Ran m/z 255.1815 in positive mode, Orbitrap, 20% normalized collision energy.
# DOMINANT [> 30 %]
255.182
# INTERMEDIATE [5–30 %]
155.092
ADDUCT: [M+H]+
FORMULA: C12H22N4O2
FRAGMENTS: 155.092 C6H11N4O+
NAME: Interferon receptor agonist
SMILES: COc1cnc(NC)nc1NC(CO)CCCC
